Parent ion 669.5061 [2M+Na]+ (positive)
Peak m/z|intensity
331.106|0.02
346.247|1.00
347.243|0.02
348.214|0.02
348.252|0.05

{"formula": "C18H33N3O2", "fragments": "346.247 C18H33N3NaO2+", "rdbe": "4", "instrument": "Bruker timsTOF Pro 2", "collision_energy": "stepped 20/40/60 eV", "ccs": "258.4"}
